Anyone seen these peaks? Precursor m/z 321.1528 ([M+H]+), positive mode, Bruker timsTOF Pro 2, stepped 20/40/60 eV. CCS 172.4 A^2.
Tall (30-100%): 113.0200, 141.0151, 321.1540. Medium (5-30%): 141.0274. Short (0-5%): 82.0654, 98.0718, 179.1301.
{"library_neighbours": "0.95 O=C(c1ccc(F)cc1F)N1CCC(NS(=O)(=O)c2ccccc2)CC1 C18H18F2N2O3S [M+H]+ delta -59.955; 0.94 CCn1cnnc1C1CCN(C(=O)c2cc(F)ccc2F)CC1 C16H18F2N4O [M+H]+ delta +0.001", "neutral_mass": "320.1449", "formula": "C16H18F2N4O", "name": "1-(3,4-difluorobenzoyl)-4-(4-ethyl-4H-1,2,4-triazol-3-yl)piperidine", "smiles": "CCn1cnnc1C1CCN(C(=O)c2ccc(F)c(F)c2)CC1"}
